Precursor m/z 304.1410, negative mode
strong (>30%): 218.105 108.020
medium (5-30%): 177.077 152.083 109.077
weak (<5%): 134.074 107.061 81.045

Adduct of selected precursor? [M-H]-. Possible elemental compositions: C11H23ClF3N3O (+0.3 ppm), C10H23F3N3O2P (+0.9 ppm), C14H19N5O3 (-1.7 ppm), C9H19F4N5O2 (+2.6 ppm), C12H24N3O4P (-7.1 ppm); 18 CHNOPSFCl formulas within 10 ppm. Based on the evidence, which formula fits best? C14H19N5O3. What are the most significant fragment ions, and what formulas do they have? 218.105 C10H12N5O-, 152.083 C7H10N3O-, 108.020 C4H2N3O-. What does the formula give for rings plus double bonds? 8. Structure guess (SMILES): CCCc1cc(C(=O)Nc2ccn(C(C)(C)C(=O)O)n2)[nH]n1. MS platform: Bruker timsTOF Pro 2. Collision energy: 40 eV. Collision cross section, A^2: 178.1.
